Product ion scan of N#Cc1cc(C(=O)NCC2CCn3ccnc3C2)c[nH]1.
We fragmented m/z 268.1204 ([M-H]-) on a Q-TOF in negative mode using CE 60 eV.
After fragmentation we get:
90.0235		0.42
91.0314		1.00
116.0246		0.07
118.0175		0.03
Ion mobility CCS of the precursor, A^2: 169.3
